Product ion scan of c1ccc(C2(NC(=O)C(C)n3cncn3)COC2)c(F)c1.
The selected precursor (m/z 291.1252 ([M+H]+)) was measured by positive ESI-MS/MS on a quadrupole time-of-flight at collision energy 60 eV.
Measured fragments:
- high [above 30% of base peak]: 77.0388 [C6H5+], 101.0389 [C8H5+], 103.0546 [C8H7+], 109.0454 [C7H6F+]
- mid [5-30%]: 70.0401 [C2H4N3+], 75.0233 [C6H3+], 83.0293, 102.0341 [C7H4N+], 121.0454 [C8H6F+], 123.0606 [C8H8F+], 133.0450 [C9H6F+], 135.0479 [C8H6FN+]
CCS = 170.0
